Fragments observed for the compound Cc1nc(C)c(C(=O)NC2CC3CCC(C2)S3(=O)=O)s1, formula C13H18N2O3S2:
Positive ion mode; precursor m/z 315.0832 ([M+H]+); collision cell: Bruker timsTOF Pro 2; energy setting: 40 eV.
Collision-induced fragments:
major: 114.0374 [C5H8NS+]	140.0169 [C6H6NOS+]	315.0836 [C13H19N2O3S2+]
moderate: 73.0108 [C3H5S+]	112.0218 [C5H6NS+]	116.0330	157.0435 [C6H9N2OS+]	205.1001	251.1213 [C13H19N2OS+]
minor: 70.9947 [C3H3S+]	93.0700 [C7H9+]	110.0970 [C7H12N+]	142.0128	209.0741 [C10H13N2OS+]	249.1051 [C13H17N2OS+]
CCS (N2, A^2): 175.4
